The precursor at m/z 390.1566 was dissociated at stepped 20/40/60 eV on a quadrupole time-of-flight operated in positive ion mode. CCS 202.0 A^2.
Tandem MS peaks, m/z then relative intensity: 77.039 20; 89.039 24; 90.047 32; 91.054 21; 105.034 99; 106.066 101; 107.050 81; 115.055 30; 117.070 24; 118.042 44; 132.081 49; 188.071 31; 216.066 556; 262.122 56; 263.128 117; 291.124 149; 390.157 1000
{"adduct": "[M+H]+", "formula": "C21H19N5O3", "smiles": "Cc1nc(-c2cccc(NC(=O)c3ccc(CN4C(=O)CCC4=O)cc3)c2)n[nH]1"}
